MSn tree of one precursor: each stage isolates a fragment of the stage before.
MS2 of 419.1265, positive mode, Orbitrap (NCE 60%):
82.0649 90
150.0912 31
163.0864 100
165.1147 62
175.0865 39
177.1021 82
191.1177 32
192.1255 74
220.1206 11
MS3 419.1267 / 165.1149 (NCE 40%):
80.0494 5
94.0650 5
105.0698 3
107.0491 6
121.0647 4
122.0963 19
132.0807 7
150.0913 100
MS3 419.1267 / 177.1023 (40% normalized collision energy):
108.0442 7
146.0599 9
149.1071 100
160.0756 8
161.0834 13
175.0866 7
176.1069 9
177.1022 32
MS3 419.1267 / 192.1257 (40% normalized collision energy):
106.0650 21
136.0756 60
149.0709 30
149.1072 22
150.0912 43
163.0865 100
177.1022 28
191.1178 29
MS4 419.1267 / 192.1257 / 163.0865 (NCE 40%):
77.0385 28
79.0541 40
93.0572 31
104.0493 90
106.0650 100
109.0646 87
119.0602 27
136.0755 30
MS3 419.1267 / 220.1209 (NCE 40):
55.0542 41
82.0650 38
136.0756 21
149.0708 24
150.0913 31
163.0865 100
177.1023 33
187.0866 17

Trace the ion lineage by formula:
C20H23N2O6S+, minus C10H8NO5S gives C10H15NO+
C20H23N2O6S+, minus C10H10O5S gives C10H13N2O+
C20H23N2O6S+, minus C9H7O5S gives C11H16N2O+, minus C2H5 gives C9H11N2O+
C20H23N2O6S+, minus C8H7O4S gives C12H16N2O2+
1. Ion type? [M+H]+
2. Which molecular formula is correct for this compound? C20H22N2O6S
3. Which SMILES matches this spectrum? COc1cc(NS(=O)(=O)c2ccc3c(c2)OCCO3)ccc1N1CCCCC1=O
